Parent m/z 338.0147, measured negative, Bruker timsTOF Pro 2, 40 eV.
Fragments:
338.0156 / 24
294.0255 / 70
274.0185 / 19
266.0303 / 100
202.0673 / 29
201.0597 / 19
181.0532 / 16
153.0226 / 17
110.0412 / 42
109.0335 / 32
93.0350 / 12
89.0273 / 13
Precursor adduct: [M-H]-. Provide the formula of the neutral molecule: C14H10FNO6S. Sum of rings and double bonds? 10. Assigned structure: O=C(O)c1ccc(NS(=O)(=O)c2ccc3c(c2)OCO3)cc1F. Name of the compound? 4-(1,3-dioxaindane-5-sulfonamido)-2-fluorobenzoic acid.
